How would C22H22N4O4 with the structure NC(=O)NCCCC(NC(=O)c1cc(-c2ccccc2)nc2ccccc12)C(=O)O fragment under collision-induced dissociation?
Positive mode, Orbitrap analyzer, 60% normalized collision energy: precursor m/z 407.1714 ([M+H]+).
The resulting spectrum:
M/Z height
70.065 0.052
144.044 0.023
204.081 1.000
205.088 0.168
206.096 0.078
222.092 0.024
231.092 0.109
232.076 0.081
237.078 0.043
249.102 0.188
250.086 0.044
275.082 0.149
289.134 0.052
316.145 0.057
344.140 0.030
346.156 0.029
